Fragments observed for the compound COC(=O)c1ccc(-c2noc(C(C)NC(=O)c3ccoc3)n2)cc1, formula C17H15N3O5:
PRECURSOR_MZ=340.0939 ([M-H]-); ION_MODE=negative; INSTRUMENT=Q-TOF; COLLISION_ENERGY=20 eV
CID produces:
[110.025, 0.442] [C5H4NO2-]
[111.021, 0.028]
[136.039, 0.082] [C7H6NO2-]
[152.036, 0.028]
[179.046, 1.000]
[340.095, 0.052] [C17H14N3O5-]
Ion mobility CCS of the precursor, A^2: 190.6
